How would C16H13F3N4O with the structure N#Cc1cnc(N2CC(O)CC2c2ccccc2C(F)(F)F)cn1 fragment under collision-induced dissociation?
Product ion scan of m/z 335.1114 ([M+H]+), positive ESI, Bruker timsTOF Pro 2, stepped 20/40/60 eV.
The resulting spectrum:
peakList = [(104.0251, 141), (133.0465, 202), (134.0571, 134), (145.0525, 188), (163.0623, 248, "C7H7N4O+"), (257.0803, 266), (315.1060, 226, "C16H13F2N4O+"), (335.1120, 1000, "C16H14F3N4O+")]
